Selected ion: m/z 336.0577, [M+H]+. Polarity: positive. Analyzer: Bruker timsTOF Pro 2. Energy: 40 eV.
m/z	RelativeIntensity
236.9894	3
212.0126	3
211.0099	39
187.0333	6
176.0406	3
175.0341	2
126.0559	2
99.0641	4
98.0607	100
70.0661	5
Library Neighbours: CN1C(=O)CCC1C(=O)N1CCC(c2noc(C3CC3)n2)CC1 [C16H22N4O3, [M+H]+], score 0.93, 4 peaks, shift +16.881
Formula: C15H14ClN3O2S
Fragments: 211.0099 C9H8ClN2S+, 187.0333 C10H7N2S+, 98.0607 C5H8NO+
Diagnostic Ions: 70.0661 = pyrrolinium (proline/pyrrolidine immonium)
Rdbe: 10
Smiles: O=C(CN1CCCC1=O)Nc1cccnc1-c1ccc(Cl)s1
